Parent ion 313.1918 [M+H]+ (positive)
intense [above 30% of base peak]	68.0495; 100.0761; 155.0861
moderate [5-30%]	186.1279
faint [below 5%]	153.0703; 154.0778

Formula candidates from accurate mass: C10H26FN6O2P (+2.0 ppm), C19H24N2O2 (+2.4 ppm), C16H28ClF3 (+4.4 ppm), C12H29FN4S2 (+8.8 ppm); 26 CHNOPSFCl formulas within 10 ppm
Provide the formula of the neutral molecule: C19H24N2O2
What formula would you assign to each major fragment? 186.1279 C13H16N+; 155.0861 C12H11+; 153.0703 C12H9+; 100.0761 C5H10NO+; 68.0495 C4H6N+
SMILES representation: COC1CNC(C(=O)N(C)CCc2cccc3ccccc23)C1
MS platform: Bruker timsTOF Pro 2
Which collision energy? 40 eV
Collision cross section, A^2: 167.9
